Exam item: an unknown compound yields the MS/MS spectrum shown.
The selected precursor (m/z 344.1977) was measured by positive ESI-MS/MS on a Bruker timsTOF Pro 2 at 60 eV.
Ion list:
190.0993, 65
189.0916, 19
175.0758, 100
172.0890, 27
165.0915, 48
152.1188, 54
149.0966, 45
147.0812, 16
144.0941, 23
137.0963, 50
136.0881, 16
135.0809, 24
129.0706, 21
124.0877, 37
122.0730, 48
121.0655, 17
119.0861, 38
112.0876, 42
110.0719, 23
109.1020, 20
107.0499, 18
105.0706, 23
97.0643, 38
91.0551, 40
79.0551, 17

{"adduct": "[M+H]+", "formula": "C19H25N3O3", "smiles": "CC1(C(=O)N(C)c2ccn(C)n2)CCc2c(C)c(O)c(C)c(C)c2O1", "name": "6-hydroxy-N,2,5,7,8-pentamethyl-N-(1-methyl-1H-pyrazol-3-yl)-3,4-dihydro-2H-1-benzopyran-2-carboxamide"}
